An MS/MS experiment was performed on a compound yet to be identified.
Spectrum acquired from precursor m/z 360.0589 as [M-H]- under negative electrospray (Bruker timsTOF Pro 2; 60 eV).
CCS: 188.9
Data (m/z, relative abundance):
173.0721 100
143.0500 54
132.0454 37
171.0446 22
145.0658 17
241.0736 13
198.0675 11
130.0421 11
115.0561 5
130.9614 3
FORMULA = C15H15N5O2S2
SMILES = CCSc1nnc(NC(=O)c2cc(-c3cc(C)ccc3O)n[nH]2)s1
